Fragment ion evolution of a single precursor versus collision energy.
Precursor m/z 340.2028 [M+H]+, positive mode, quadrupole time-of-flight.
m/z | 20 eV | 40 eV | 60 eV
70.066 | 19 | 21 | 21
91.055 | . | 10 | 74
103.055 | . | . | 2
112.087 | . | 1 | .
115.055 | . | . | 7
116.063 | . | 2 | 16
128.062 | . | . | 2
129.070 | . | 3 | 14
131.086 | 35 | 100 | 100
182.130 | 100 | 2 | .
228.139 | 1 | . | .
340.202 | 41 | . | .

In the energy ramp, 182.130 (C9H16N3O+) starts as the base peak and 131.086 (C10H11+) ends as it.
Q: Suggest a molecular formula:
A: C20H25N3O2
Q: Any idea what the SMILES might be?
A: CC(C)c1nc(C2CCCN2C(=O)C2CCCc3ccccc32)no1
